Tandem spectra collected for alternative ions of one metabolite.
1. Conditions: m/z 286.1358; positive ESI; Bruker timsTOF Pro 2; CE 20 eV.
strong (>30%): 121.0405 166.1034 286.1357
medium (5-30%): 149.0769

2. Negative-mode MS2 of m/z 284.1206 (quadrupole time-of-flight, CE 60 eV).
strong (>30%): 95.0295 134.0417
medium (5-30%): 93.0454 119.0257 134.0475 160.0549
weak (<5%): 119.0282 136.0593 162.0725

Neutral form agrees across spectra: 285.1285 from 286.1358 as [M+H]+; 285.1279 from 284.1206 as [M-H]-.
Q: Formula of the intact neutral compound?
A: C16H16FN3O
Q: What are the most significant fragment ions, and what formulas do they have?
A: from the [M+H]+ precursor, 166.1034 C10H13FN+; 149.0769 C10H10F+; 121.0405 C6H5N2O+
Q: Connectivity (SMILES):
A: O=C(Nc1cccnc1)N1CCCC1c1ccc(F)cc1
